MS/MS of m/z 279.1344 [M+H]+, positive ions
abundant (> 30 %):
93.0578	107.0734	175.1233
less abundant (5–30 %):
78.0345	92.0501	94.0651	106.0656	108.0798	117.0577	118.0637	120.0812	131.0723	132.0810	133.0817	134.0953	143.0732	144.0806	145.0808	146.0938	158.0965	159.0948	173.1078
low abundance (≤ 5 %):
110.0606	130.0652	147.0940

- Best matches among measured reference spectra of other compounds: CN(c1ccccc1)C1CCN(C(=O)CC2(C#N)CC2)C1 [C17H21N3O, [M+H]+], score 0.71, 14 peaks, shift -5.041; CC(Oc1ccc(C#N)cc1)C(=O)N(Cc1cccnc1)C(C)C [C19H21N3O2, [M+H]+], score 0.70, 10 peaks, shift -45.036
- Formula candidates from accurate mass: C14H18N2O4 (+1.7 ppm), C7H15F5N6 (-2.6 ppm), C12H23O5P (-4.3 ppm), C12H15FN6O (-7.2 ppm), C13H21F2O2P (+8.6 ppm); 19 CHNOPSFCl formulas within 10 ppm
- Empirical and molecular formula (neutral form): C14H18N2O4
- Fragment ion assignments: 175.1233 C11H15N2+; 146.0938 C7H14O3+; 94.0651 C6H8N+; 93.0578 C6H7N+; 92.0501 C6H6N+
- Write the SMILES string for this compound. COCC1(C(=O)O)CCCN1C(=O)c1ccnc(C)c1
- What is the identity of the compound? 2-(methoxymethyl)-1-(2-methylpyridine-4-carbonyl)pyrrolidine-2-carboxylic acid
- MS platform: Bruker timsTOF Pro 2
- Collision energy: 60 eV
- CCS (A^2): 166.3
